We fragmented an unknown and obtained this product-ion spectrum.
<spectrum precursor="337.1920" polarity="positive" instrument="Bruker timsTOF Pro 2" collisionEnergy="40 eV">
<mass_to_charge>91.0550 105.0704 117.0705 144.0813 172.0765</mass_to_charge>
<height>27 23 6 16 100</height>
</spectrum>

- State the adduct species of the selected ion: [M+H]+
- From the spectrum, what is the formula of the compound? C21H24N2O2
- Structure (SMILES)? c1(=O)c(CN(C)C(CCO)c2ccccc2)cc2ccccc2n1C
- Which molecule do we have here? 3-{[(3-hydroxy-1-phenylpropyl)(methyl)amino]methyl}-1-methyl-1,2-dihydroquinolin-2-one
